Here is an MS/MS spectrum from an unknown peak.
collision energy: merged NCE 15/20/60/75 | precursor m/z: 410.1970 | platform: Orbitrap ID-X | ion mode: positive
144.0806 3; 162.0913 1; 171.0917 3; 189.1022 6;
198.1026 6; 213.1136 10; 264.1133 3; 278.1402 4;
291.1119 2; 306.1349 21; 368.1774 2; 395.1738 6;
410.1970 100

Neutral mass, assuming [M+H]+: 410.1970 - 1.0073 = 409.1897 Da.
My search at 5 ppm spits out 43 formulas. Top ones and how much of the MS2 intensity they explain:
C25H23N5O -1.3 ppm, 97%
C17H25ClFN9 -2.0 ppm, 90%
C22H24FN5O2 -4.1 ppm, 91%
The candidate C25H23N5O wins on explained fragment intensity; error -1.3 ppm, RDBE 17.
Here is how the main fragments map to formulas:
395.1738 C24H21N5O+, loss of a methyl radical (CH3)
306.1349 C17H16N5O+, loss of C8H8
278.1402 C16H16N5+, loss of C9H8O
198.1026 C12H12N3+, loss of C13H12N2O
Assign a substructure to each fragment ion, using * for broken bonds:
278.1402 *Cc1nc(Nc2nc(C)c3cc(CC)ccc3n2)ncc1*
Candidate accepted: CCc1ccc2nc(Nc3ncc4c(n3)CC(c3ccccc3)CC4=O)nc(C)c2c1, C25H23N5O.
